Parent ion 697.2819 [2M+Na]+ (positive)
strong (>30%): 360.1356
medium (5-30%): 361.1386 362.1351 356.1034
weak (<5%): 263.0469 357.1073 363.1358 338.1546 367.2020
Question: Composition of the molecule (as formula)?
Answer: C16H23N3O3S
Question: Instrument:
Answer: Bruker timsTOF Pro 2
Question: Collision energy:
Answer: stepped 20/40/60 eV
Question: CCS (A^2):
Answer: 253.7
